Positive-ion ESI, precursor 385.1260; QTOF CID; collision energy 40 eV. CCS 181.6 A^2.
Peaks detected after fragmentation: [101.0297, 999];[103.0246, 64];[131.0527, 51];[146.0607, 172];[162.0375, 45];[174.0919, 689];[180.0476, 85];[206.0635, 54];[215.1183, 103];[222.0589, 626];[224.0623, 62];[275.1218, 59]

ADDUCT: [M+H]+
FORMULA: C17H24N2O4S2
SMILES: CC(=O)N1CCCc2ccc(S(=O)(=O)N3CCSCC3CCO)cc21
